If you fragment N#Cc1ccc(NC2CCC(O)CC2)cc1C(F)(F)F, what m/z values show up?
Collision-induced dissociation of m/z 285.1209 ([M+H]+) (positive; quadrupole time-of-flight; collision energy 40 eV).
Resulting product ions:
S (over 30%) at m/z 167.042.
M (5 to 30%) at m/z 79.054 81.070 187.048.
W (up to 5%) at m/z 77.039 97.065 285.121.
